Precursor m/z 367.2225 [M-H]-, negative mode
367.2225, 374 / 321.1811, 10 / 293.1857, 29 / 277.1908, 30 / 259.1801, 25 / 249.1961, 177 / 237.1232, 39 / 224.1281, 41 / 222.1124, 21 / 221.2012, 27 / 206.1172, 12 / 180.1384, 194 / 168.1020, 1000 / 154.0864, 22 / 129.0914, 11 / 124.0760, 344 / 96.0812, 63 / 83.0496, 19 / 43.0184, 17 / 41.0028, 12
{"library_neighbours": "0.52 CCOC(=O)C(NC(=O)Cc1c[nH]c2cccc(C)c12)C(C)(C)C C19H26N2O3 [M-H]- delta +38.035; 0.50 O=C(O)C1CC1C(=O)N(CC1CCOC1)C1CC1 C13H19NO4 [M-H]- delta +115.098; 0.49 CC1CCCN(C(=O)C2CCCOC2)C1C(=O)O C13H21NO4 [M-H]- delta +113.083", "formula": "C19H32N2O5", "class": "Amino acids, peptides, and analogues", "smiles": "CCCC(NC(C)C(=O)N1C(C(=O)O)CC2CCCCC21)C(=O)OCC", "name": "Perindopril", "instrument": "Orbitrap ID-X", "collision_energy": "NCE 30%"}
